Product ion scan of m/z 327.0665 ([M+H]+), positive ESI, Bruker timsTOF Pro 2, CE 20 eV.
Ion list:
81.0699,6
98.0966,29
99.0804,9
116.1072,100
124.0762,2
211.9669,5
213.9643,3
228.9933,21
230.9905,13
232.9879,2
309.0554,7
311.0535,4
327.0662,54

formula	C15H16Cl2N2O2
smiles	C(=O)(NC1CCOC1(C)C)c1[nH]c2ccc(Cl)cc2c1Cl
